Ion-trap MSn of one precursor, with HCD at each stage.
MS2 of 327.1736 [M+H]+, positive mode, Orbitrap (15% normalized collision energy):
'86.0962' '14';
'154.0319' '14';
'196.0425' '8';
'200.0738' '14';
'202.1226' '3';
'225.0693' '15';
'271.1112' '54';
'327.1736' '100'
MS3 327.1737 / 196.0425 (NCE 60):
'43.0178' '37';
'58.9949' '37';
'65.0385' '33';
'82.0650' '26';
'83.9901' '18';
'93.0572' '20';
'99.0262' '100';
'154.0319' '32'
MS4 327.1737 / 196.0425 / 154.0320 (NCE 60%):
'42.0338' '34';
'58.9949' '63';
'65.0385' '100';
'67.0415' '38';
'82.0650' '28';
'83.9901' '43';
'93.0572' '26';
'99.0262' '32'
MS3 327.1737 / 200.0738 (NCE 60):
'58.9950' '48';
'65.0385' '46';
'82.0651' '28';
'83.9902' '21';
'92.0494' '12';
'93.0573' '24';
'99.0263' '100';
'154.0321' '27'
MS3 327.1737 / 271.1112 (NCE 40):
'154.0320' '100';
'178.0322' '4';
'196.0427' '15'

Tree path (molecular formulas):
C16H27N2O3S+, minus C7H17NO gives C9H10NO2S+, minus C2H2O gives C7H8NOS+
C16H27N2O3S+, minus C7H13NO gives C9H14NO2S+
C16H27N2O3S+, minus C4H8 gives C12H19N2O3S+
{"formula": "C16H26N2O3S", "smiles": "C(C)(C)(C)NCCC(=O)Nc1sc(CC)cc1C(=O)OCC"}
